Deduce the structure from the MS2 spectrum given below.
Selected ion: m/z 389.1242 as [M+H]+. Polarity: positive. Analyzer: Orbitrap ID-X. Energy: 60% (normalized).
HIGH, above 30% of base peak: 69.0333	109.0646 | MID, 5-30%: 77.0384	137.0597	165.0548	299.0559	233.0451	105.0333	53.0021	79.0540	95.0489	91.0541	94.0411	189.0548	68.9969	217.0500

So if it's [M+H]+, the molecule itself is 389.1242 - 1.0073 = 388.1169 Da.
Even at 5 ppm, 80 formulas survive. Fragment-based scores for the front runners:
C21H16N4O4 -0.6 ppm, 100%
C21H24O3S2 +0.6 ppm, 98%
C13H20N6O6S +1.1 ppm, 100%
C15H17N8O3P +2.1 ppm, 98%
C20H20O8 +2.8 ppm, 100%
Candidate C20H20O8 preferred (+2.8 ppm, RDBE 11); candidates such as C21H16N4O4 achieve the same coverage only with more heteroatom kinds.
Product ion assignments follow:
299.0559 C16H11O6+, loss of C4H10O2
165.0548 C9H9O3+, loss of C11H12O5
137.0597 C8H9O2+, loss of C12H12O6
109.0646 C7H9O+, loss of C13H12O7
77.0384 C6H5+, loss of C14H16O8; phenyl
The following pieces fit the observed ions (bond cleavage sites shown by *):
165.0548 *c1coc(C=CC)c(OC)c1=O
137.0597 *c1cc(OC)cc(OC)c1*
Structure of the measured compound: 3-O-methylfunicone, C20H20O8, CC=Cc1occ(C(=O)c2c(OC)cc(OC)cc2C(=O)OC)c(=O)c1OC.
Isomers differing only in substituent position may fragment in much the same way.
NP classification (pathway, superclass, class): Polyketides > Cyclic polyketides
In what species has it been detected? Talaromyces pinophilus
